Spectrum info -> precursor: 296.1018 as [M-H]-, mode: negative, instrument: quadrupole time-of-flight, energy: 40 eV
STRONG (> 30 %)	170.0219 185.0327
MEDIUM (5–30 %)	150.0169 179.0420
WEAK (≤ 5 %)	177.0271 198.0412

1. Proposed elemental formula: C14H14F3N3O
2. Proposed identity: 4-[(2-oxoazepan-3-yl)amino]-2-(trifluoromethyl)benzonitrile
3. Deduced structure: N#Cc1ccc(NC2CCCCNC2=O)cc1C(F)(F)F
